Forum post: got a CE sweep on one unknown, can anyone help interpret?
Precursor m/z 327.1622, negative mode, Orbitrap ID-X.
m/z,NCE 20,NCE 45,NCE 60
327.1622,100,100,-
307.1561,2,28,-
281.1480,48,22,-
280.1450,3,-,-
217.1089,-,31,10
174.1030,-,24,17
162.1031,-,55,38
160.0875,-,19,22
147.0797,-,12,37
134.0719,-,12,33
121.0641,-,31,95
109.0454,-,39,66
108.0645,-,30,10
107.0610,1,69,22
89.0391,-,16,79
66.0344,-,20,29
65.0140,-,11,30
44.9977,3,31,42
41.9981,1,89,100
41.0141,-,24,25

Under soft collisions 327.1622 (C18H20FN4O-) leads; under hard collisions 41.9981 (CNO-) leads.
Adduct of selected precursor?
[M-H]-
Which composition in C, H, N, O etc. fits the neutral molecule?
C18H21FN4O
Tentative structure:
Cc1cccc(C(=O)N2CCCC(c3n[nH]c(C4CC4)n3)C2)c1F
